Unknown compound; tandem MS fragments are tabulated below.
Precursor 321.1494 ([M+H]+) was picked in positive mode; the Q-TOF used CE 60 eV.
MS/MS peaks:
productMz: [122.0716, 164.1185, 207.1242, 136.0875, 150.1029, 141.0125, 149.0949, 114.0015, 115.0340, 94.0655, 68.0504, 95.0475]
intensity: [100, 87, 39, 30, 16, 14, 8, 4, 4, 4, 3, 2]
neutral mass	320.1419
precursor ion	C14H21N6OS+
fragments	207.1242 C10H15N4O+; 164.1185 C9H14N3+; 150.1029 C8H12N3+; 136.0875 C7H10N3+; 122.0716 C6H8N3+
formula	C14H20N6OS
rdbe	8
groups	urea, thiazole
smiles	Cc1csc(NC(=O)NCCCc2nnc3n2CCCC3)n1
